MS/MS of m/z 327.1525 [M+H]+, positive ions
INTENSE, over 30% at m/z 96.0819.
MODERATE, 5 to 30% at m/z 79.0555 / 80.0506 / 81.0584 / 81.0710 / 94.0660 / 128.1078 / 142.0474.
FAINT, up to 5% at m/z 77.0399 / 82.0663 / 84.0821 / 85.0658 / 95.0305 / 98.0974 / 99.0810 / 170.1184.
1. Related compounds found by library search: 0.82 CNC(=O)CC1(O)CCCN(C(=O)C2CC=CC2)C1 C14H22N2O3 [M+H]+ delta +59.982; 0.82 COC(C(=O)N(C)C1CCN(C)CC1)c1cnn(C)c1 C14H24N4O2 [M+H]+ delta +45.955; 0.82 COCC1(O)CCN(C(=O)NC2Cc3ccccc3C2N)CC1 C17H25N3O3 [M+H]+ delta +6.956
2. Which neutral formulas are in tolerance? C9H20F2N8OS (+1.0 ppm), C16H20F2N2O3 (+3.1 ppm), C12H19FN8S (+4.5 ppm); 43 CHNOPSFCl formulas within 10 ppm
3. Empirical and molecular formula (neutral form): C16H20F2N2O3
4. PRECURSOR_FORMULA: C16H21F2N2O3+
5. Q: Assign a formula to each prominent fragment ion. 170.1184 C9H16NO2+, 142.0474 C7H6F2N+, 128.1078 C7H14NO+, 96.0819 C6H10N+, 82.0663 C5H8N+, 81.0710 C6H9+, 81.0584 C5H7N+
6. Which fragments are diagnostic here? 84.0821 = tetrahydropyridinium (piperidine type)
7. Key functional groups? ester, amide, methoxy, tertiary amine, benzene ring, piperidine, aryl fluoride
8. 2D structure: COC(=O)CC1CCCCN1CC(=O)Nc1cc(F)ccc1F
9. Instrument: Bruker timsTOF Pro 2
10. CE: 60 eV
11. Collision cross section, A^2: 175.6
